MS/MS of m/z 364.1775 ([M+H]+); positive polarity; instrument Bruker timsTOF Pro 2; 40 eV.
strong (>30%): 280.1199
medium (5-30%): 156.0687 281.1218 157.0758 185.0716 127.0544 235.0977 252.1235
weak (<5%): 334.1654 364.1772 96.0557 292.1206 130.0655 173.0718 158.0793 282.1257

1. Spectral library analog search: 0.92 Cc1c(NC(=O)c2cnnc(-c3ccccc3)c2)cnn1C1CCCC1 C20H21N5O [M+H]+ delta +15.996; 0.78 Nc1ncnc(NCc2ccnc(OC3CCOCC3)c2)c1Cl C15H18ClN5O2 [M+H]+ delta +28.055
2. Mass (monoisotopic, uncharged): 363.1695
3. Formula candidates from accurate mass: C20H21N5O2 (+1.9 ppm), C11H24F3N5O5 (-7.5 ppm), C14H26ClN5O4 (+8.0 ppm); 57 CHNOPSFCl formulas within 10 ppm
4. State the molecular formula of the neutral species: C20H21N5O2
5. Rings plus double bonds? 13
6. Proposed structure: Cc1c(NC(=O)c2cnnc(-c3ccccc3)c2)cnn1C1CCOCC1
